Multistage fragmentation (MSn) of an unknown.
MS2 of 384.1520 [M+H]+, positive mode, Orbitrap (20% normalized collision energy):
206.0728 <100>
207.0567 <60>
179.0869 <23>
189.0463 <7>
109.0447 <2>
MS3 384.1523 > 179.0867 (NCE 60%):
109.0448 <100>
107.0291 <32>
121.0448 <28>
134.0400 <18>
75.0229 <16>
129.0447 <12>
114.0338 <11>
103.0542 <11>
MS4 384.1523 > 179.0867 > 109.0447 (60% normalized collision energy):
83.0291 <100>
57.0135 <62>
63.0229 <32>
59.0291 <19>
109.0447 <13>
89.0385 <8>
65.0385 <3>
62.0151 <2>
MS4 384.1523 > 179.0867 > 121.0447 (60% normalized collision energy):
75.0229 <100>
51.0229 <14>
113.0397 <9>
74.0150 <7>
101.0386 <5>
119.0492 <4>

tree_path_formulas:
C21H20F2N3O2+ -(C10H8FN3O)-> C11H12FO+ -(C4H6O)-> C7H6F+
C21H20F2N3O2+ -(C10H8FN3O)-> C11H12FO+ -(C3H6O)-> C8H6F+
{"formula": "C21H19F2N3O2", "smiles": "O=C(NC1(c2ccc(F)cc2)CCOCC1)c1ccn(-c2ccccc2F)n1"}
